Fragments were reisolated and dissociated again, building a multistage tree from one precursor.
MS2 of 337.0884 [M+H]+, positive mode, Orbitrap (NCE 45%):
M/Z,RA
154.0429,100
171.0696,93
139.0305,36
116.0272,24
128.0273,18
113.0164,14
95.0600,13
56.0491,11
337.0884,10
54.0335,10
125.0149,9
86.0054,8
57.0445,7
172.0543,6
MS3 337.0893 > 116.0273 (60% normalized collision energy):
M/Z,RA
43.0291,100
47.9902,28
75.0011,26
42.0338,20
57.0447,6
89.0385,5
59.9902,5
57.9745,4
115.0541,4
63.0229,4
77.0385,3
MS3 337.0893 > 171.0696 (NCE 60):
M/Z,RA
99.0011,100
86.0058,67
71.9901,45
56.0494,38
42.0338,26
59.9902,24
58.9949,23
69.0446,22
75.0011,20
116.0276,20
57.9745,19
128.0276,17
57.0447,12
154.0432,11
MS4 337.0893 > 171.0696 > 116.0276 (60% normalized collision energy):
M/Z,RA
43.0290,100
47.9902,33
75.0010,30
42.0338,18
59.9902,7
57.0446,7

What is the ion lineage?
C15H18ClN4OS+ -(C12H12ClNO)-> C3H6N3S+
C15H18ClN4OS+ -(C9H7ClO)-> C6H11N4S+ -(C3H5N)-> C3H6N3S+
Question: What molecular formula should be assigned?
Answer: C15H17ClN4OS
Question: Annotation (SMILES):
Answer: c1cc(Cl)cc(CCC(=O)NC2CN(c3nnc(C)s3)C2)c1
